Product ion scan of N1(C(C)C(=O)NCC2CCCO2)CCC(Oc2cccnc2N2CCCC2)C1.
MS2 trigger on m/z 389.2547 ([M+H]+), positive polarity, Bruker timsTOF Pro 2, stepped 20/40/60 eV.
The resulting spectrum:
- high (30-100%): 389.255 [C21H33N4O3+] 165.103 [C9H13N2O+] 96.081 [C6H10N+]
- mid (5-30%): 225.161 [C12H21N2O2+] 163.087 [C9H11N2O+] 123.056 [C6H7N2O+] 114.092 [C6H12NO+] 98.097 [C6H12N+]
- low (0-5%): 154.123 [C9H16NO+] 128.108 [C7H14NO+] 70.065 [C4H8N+]
Collision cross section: 192.1
